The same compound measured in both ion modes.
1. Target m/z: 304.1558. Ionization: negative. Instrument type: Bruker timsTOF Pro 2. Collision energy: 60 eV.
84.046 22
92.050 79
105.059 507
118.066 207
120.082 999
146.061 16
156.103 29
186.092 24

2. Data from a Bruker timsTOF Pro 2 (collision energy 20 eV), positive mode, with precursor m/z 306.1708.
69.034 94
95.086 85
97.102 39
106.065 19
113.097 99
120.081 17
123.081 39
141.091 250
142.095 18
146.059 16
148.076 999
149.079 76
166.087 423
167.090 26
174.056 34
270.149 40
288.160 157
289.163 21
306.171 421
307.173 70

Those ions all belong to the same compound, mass 305.1631 from 304.1558 as [M-H]-, 305.1635 from 306.1708 as [M+H]+.
Question: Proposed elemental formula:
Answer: C17H23NO4
Question: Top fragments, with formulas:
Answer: from the [M+H]+ precursor, 288.160 C17H22NO3+; 166.087 C9H12NO2+; 148.076 C9H10NO+; 141.091 C8H13O2+; 113.097 C7H13O+
Question: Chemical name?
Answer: 3-{3-[2-(propan-2-yl)oxolane-3-amido]phenyl}propanoic acid
Question: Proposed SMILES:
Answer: CC(C)C1OCCC1C(=O)Nc1cccc(CCC(=O)O)c1
